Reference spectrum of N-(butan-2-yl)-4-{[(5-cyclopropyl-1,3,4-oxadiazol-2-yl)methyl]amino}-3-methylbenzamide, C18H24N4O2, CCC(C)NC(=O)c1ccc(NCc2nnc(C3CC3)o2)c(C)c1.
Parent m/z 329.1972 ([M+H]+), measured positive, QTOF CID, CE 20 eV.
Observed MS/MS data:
111.0558: 11 C5H7N2O+, 120.0808: 3 C8H10N+, 163.0871: 4 C9H11N2O+, 219.1500: 100 C13H19N2O+, 230.1291: 3 C13H16N3O+, 256.1089: 38 C14H14N3O2+, 329.1979: 33 C18H25N4O2+
